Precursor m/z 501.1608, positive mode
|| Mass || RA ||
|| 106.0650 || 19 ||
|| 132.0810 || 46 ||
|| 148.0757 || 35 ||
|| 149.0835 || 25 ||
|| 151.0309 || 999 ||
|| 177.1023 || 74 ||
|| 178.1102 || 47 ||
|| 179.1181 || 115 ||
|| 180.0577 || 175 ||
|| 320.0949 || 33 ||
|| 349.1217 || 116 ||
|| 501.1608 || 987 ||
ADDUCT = [M+H]+
FORMULA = C26H29ClN2O4S
SMILES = c1cc(Cl)ccc1C=CCN(C)Cc1ccccc1N(CCO)S(=O)(=O)c1ccc(OC)cc1
NAME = kn-93
INSTRUMENT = Orbitrap ID-X
COLLISION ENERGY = NCE 20%
